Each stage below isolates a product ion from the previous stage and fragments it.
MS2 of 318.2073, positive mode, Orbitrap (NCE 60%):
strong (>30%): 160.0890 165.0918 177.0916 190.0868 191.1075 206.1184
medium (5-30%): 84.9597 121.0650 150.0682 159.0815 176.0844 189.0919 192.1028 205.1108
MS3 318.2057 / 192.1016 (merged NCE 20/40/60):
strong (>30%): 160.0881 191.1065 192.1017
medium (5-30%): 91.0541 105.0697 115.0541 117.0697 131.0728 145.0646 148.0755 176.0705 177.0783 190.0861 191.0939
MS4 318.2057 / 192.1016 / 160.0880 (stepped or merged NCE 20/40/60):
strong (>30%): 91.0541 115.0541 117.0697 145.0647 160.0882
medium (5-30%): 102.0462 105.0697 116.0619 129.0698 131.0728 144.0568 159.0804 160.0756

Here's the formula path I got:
C19H28NO3+, minus C8H14O gives C11H14NO2+, minus H2NO gives C11H12O+
1. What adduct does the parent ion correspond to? [M+H]+
2. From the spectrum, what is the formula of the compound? C19H27NO3
3. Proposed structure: c12cc(OC)c(OC)cc1C1C(CC(C)C)C(=O)CCN1CC2
